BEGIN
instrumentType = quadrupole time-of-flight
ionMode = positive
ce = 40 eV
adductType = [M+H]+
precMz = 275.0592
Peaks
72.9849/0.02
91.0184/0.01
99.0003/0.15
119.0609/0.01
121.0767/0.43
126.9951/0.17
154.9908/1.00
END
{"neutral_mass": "274.0509", "fragments": "154.9908 C7H4ClO2+, 126.9951 C6H4ClO+, 121.0767 C7H9N2+", "formula": "C14H11ClN2O2", "rdbe": "10", "groups": "amide, phenol, benzene ring, pyridine, aryl chloride", "smiles": "c12cnccc1N(C(=O)c1ccc(O)c(Cl)c1)CC2"}
